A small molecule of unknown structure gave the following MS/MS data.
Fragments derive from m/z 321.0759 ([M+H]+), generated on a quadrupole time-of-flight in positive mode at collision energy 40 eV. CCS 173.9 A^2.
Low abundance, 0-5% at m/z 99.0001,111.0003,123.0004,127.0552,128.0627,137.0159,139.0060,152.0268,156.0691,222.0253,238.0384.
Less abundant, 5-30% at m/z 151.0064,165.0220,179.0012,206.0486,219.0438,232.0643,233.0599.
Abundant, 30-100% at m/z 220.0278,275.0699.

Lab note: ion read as [M+H]+, so M = 321.0759 - 1.0073 = 320.0686 Da.
Mass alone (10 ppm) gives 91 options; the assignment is C14H13ClN4O3, error +3.1 ppm, RDBE 10.
What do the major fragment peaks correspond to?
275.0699 C13H12ClN4O+, loss of formic acid (or H2O + CO) (CH2O2)
233.0599 C11H10ClN4+, loss of C3H4O3
220.0278 C10H7ClN3O+, loss of C4H7NO2
219.0438 C10H8ClN4+, loss of C4H6O3
111.0003 C6H4Cl+, loss of C8H10N4O3
Solution: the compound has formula C14H13ClN4O3 and SMILES Cc1nc(C(=O)NC2(C(=O)O)CC2)nn1-c1ccccc1Cl.
